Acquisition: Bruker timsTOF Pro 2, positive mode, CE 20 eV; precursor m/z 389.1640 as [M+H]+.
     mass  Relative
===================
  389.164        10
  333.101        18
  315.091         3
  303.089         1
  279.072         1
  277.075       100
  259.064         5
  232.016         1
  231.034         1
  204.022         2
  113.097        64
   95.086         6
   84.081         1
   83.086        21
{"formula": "C21H25ClN2O3", "smiles": "C1(C)(C)CC(N(CC)C(=O)c2cccc(Oc3ccc(Cl)cc3)n2)CCO1", "name": "6-(4-chlorophenoxy)-N-(2,2-dimethyloxan-4-yl)-N-ethylpyridine-2-carboxamide"}
